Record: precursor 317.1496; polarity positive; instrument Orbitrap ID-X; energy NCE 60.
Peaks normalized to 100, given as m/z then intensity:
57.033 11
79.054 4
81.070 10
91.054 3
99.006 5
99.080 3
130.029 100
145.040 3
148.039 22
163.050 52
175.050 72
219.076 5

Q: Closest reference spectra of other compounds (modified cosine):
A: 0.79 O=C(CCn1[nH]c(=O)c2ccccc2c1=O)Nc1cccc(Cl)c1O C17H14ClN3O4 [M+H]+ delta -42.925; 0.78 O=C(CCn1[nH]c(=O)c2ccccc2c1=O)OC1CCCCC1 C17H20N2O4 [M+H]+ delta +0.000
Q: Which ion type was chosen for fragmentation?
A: [M+H]+
Q: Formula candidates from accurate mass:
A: C17H20N2O4 (+0.1 ppm), C8H22FN6O4P (-0.3 ppm), C10H17F5N6 (-3.7 ppm), C12H20F4N2O3 (+4.2 ppm), C20H19F3 (-4.9 ppm); 22 CHNOPSFCl formulas within 5 ppm
Q: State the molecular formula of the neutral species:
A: C17H20N2O4
Q: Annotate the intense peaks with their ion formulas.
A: 219.076 C11H11N2O3+; 175.050 C9H7N2O2+; 163.050 C8H7N2O2+; 81.070 C6H9+; 57.033 C3H5O+
Q: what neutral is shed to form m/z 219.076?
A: C6H10O
Q: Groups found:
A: benzene ring
Q: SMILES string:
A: O=c1[nH]n(CC2COC3(CCCCC3)O2)c(=O)c2ccccc12
